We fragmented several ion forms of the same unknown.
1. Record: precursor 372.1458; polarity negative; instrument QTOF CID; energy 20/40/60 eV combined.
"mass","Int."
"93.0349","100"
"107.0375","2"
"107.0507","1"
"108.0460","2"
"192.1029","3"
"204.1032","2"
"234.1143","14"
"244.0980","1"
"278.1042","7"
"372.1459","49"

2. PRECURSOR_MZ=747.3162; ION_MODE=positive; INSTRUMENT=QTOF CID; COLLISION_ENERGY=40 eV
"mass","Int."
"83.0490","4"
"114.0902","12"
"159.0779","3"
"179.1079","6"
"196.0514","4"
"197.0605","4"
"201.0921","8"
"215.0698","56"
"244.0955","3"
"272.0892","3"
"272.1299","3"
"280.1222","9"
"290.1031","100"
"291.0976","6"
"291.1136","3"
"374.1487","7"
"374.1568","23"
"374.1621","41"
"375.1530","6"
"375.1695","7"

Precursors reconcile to 373.1531 from 372.1458 as [M-H]-; 373.1545 from 747.3162 as [2M+H]+.
{"formula": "C20H23NO6", "fragments": "from the [2M+H]+ precursor, 374.1621 C20H24NO6+, 290.1031 C15H16NO5+, 215.0698 C13H11O3+, 196.0514 C13H8O2+, 114.0902 C6H12NO+", "smiles": "O(Cc1cc(C(=O)N(CC(=O)O)C2CCOCC2)oc1C)c1ccccc1"}
